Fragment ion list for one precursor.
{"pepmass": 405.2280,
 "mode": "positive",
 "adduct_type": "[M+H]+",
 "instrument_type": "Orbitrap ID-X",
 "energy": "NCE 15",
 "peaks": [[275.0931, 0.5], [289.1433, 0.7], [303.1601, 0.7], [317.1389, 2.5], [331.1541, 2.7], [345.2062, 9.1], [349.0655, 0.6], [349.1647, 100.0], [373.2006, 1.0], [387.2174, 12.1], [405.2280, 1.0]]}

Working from [M+H]+: M = 405.2280 - 1.0073 = 404.2207 Da.
Candidate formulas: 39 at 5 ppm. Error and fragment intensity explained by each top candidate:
C16H32N6O4S +0.4 ppm, 98%
C14H34FN4O6P +1.8 ppm, 99%
C23H32O6 +2.1 ppm, 99%
C11H33ClN10O2S +2.5 ppm, 99%
C21H34F2O3S +2.6 ppm, 99%
Coverage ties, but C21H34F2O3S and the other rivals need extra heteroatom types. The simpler C23H32O6 is right (+2.1 ppm; RDBE 8).
Going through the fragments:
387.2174 C23H31O5+, loss of water (H2O)
349.1647 C19H25O6+, loss of butene (C4H8)
345.2062 C21H29O4+, loss of acetic acid (C2H4O2)
Explained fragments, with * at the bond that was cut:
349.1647 *Cc1c(O)c2c(c(C(CCC)CC(=O)O)c1OC)OC(C)C(C)C2=O
345.2062 *C(CCC)c1c(OC)c(CC=C(C)C)c(O)c2c1OC(C)C(C)C2=O
Chemotaxonomic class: Benzopyrans / 1-benzopyrans
Assigned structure CCCC(CC(=O)O)c1c(OC)c(CC=C(C)C)c(O)c2c1OC(C)C(C)C2=O; molecular formula C23H32O6.
